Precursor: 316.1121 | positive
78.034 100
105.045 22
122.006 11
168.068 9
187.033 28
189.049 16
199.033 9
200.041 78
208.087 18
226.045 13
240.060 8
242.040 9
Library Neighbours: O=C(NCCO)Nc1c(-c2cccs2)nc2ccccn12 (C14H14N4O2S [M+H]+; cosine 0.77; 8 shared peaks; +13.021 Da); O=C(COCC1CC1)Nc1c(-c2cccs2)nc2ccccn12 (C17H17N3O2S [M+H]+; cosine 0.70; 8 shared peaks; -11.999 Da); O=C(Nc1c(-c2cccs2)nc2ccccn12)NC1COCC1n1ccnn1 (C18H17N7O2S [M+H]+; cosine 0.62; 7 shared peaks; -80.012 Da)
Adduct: [M+H]+
Neutral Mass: 315.1041
Candidate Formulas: C16H17N3O2S (+2.1 ppm), C9H20ClFN5O2P (+6.7 ppm), C9H14FN9OS (+7.0 ppm), C18H15F2NO2 (-7.2 ppm), C8H16ClF2N7O2 (+8.3 ppm); 48 CHNOPSFCl formulas within 10 ppm
Formula: C16H17N3O2S
Fragments: 242.040 C12H8N3OS+, 240.060 C13H10N3S+, 226.045 C12H8N3S+, 200.041 C11H8N2S+, 199.033 C11H7N2S+
Smiles: CCC(OC)C(=O)Nc1c(-c2cccs2)nc2ccccn12
Instrument: Bruker timsTOF Pro 2
Collision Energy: 60 eV
Ccs: 171.1
